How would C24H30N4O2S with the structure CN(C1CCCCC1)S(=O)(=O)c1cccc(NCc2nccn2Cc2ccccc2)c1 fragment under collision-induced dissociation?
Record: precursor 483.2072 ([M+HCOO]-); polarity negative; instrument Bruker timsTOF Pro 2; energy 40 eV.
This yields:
moz = { 157.0763, 234.0335, 267.1181, 345.1409, 357.1486, 357.1634, 437.2010, 438.2134 };
RelativeIntensity = { 492, 255, 116, 256, 24, 24, 1000, 33 };
